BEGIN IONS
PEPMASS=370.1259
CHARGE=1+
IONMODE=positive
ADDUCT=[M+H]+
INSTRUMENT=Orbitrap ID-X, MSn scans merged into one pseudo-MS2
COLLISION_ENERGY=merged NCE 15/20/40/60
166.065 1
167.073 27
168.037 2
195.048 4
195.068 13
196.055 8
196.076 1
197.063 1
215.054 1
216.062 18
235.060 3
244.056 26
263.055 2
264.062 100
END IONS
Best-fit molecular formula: C18H18F3NO4. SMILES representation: O=C(OCCOCCO)c1ccccc1Nc1cccc(C(F)(F)F)c1. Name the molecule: Etofenamate.
